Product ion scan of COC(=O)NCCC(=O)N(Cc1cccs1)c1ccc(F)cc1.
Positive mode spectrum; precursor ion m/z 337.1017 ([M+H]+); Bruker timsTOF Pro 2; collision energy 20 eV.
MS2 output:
97.011, 100 C5H5S+
130.050, 8 C5H8NO3+
99.007, 5 C4H3O3+
88.039, 3 C3H6NO2+
CCS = 173.5
